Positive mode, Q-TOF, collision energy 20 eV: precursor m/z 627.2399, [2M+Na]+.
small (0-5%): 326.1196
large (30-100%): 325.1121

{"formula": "C14H17F3N2O2", "precursor_ion": "C28H34F6N4NaO4+"}
